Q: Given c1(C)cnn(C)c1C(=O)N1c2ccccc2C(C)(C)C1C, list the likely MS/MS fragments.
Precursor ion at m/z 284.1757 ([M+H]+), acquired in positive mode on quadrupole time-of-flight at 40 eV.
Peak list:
m/z 123.0556:64 [C6H7N2O+];128.0498:14 [C9H6N+];131.0733:35 [C9H9N+];132.0446:19;145.0889:21 [C10H11N+];146.0968:100 [C10H12N+];160.1123:23 [C11H14N+];173.0838:17 [C11H11NO+].
